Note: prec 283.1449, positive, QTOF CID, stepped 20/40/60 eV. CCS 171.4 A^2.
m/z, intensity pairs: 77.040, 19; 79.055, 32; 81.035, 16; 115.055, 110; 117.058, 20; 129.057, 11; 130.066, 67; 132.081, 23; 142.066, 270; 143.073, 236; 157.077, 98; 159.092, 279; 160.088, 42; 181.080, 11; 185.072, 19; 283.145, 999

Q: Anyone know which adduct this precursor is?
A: [M+H]+
Q: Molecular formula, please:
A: C17H18N2O2
Q: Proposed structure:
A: O=C(NCc1cnc2ccccc2c1)C1CC2CCC1O2
Q: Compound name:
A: N-[(quinolin-3-yl)methyl]-7-oxabicyclo[2.2.1]heptane-2-carboxamide
